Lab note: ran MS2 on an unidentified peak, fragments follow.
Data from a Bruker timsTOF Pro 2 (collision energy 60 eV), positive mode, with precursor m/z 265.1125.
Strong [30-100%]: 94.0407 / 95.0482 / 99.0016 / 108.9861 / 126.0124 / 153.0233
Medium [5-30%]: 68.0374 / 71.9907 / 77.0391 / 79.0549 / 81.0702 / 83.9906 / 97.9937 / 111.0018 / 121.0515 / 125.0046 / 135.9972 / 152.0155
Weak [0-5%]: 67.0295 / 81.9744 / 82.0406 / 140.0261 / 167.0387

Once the [M+H]+ adduct is accounted for, M = 265.1125 - 1.0073 = 264.1052 Da.
Filtering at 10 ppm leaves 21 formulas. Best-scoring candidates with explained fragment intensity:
C12H16N4OS +2.8 ppm, 100%
C10H21N2O2PS -3.5 ppm, 89%
C11H18ClFN2O2 +4.3 ppm, 87%
C10H18FN2O3P +5.0 ppm, 88%
C9H14F2N4O3 +6.9 ppm, 90%
The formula C12H16N4OS best accounts for the observed fragments, at +2.8 ppm and RDBE 7.
Fragment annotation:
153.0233 C5H5N4S+, loss of C7H12O
135.9972 C5H2N3S+, loss of C7H15NO
121.0515 C5H5N4+, loss of C7H12OS
95.0482 C6H7O+, loss of C6H10N4S
81.0702 C6H9+, loss of C6H8N4OS
79.0549 C6H7+, loss of C6H10N4OS
77.0391 C6H5+, loss of C6H12N4OS
Putative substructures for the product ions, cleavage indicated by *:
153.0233 *Sc1nc2ncncc2[nH]1
121.0515 *c1nc2ncncc2[nH]1
95.0482 *CC1(CO*)CCC1
81.0702 *CC1(C*)CCC1
Note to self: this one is COCC1(CSc2nc3ncncc3[nH]2)CCC1, C12H16N4OS.
